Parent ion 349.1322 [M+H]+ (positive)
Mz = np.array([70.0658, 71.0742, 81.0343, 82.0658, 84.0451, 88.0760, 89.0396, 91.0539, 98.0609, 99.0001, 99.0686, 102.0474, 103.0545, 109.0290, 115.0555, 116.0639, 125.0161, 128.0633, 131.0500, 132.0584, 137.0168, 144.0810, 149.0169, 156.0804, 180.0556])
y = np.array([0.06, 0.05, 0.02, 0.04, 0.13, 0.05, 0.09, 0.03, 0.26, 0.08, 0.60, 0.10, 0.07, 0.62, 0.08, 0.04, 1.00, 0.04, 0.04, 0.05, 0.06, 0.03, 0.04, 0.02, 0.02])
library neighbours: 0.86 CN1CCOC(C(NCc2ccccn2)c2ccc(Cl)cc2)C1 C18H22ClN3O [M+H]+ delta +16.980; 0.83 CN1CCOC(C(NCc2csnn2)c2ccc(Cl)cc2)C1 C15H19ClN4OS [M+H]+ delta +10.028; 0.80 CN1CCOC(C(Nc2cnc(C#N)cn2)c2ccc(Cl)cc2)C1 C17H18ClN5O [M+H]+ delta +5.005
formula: C18H21ClN2O3
smiles: Cc1ccoc1C(=O)NC(c1ccc(Cl)cc1)C1CN(C)CCO1
name: N-[(4-chlorophenyl)(4-methylmorpholin-2-yl)methyl]-3-methylfuran-2-carboxamide
instrument: Bruker timsTOF Pro 2
collision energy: 60 eV
ccs: 192.0
